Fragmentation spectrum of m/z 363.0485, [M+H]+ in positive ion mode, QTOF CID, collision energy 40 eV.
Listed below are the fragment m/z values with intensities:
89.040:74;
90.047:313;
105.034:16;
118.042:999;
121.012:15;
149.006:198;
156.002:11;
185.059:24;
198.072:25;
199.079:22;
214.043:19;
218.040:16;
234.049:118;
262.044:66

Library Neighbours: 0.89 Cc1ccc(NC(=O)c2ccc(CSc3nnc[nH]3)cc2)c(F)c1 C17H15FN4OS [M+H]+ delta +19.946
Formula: C16H12ClFN4OS
Name: N-(5-chloro-2-fluorophenyl)-4-[(4H-1,2,4-triazol-3-ylsulfanyl)methyl]benzamide
Smiles: O=C(Nc1cc(Cl)ccc1F)c1ccc(CSc2nnc[nH]2)cc1
